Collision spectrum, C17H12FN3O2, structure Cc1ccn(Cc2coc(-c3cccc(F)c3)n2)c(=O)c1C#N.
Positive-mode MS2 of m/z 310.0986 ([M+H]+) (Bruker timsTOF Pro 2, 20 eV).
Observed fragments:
S > 30 %: m/z 176.052
M 5–30 %: m/z 121.045, 148.056, 310.100
